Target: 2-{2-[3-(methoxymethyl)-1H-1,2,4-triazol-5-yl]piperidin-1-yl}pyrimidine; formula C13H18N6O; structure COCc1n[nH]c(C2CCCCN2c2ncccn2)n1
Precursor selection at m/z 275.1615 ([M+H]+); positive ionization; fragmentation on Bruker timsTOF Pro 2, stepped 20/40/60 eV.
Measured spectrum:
**Strong (> 30 %)** 162.104 275.162
**Medium (5–30 %)** 134.072 148.088 108.057 174.104 215.130 79.031
**Weak (≤ 5 %)** 133.065 96.057 146.072 180.114 243.136 106.041
